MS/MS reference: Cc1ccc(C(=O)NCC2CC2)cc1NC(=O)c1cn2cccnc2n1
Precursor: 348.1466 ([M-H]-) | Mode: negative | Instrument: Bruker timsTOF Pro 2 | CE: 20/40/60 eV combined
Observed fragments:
92.026|2
118.041|19 C6H4N3-
132.045|16 C8H6NO-
229.099|73 C13H13N2O2-
330.136|3 C19H16N5O-
348.147|100 C19H18N5O2-
Collision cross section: 197.2
